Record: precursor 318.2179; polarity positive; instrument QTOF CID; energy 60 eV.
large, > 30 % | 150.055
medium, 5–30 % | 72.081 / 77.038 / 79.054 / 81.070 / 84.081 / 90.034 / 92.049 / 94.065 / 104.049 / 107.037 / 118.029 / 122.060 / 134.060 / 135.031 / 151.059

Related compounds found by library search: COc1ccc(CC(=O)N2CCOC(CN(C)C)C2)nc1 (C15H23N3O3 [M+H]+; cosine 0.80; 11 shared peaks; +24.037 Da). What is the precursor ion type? [M+H]+. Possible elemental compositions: C18H27N3O2 (+0.9 ppm), C8H25F2N9O2 (+2.2 ppm), C16H32NO3P (-4.3 ppm), C17H32ClNO2 (-4.8 ppm), C13H27F4N3O (+5.0 ppm); 12 CHNOPSFCl formulas within 10 ppm. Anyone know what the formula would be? C18H27N3O2. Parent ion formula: C18H28N3O2+. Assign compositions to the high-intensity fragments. 150.055 C8H8NO2+, 118.029 C7H4NO+, 94.065 C6H8N+, 79.054 C6H7+, 72.081 C4H10N+. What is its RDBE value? 7. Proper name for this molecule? 2-(2-methoxypyridin-4-yl)-1-[4-methyl-4-(pyrrolidin-1-yl)piperidin-1-yl]ethan-1-one. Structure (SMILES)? N1(C2(C)CCN(C(=O)Cc3ccnc(OC)c3)CC2)CCCC1.
